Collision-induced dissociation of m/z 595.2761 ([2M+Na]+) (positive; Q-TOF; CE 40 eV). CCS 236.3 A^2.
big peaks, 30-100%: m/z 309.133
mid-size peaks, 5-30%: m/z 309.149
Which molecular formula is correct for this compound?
C15H18N4O2
